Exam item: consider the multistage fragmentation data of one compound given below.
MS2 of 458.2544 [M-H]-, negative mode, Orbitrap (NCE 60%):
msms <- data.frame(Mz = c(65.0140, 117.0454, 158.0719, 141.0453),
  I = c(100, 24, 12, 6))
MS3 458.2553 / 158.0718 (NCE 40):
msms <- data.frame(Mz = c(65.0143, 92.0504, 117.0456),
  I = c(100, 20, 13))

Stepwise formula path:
C27H32N5O2-, minus C18H24N2O2 gives C9H8N3-
1. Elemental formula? C27H33N5O2
2. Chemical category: Pyrazoles
3. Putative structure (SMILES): Nc1c(C(=O)NCc2ccc(C(=O)NCCCC3CCCCC3)cc2)cnn1-c1ccccc1
